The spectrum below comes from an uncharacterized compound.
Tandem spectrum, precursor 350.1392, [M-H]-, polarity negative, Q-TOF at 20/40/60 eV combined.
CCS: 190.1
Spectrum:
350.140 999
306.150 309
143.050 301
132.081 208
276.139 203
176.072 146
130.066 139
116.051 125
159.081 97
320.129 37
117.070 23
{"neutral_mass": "351.1471", "fragments": "306.150 C20H20NO2-; 276.139 C19H18NO-; 176.072 C10H10NO2-; 143.050 C10H7O-; 132.081 C9H10N-", "formula": "C21H21NO4", "groups": "carboxylic acid, amide, benzene ring", "smiles": "O=C(O)CC1CN(C(=O)C2COCC2c2ccccc2)c2ccccc21"}
